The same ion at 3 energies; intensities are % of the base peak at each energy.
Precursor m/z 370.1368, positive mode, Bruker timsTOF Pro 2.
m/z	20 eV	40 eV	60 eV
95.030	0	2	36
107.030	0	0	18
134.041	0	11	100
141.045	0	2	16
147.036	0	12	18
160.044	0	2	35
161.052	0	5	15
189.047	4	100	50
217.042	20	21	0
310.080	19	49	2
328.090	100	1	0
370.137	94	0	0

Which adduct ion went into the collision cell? [M+H]+
For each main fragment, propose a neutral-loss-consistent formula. 328.090 C17H12F2N3O2+, 310.080 C17H10F2N3O+, 217.042 C11H6FN2O2+, 95.030 C6H4F+
Write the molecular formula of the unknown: C20H17F2N3O2
Suggested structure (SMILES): CC(C)N(C(=O)c1nn(-c2ccc(F)cc2)ccc1=O)c1ccc(F)cc1
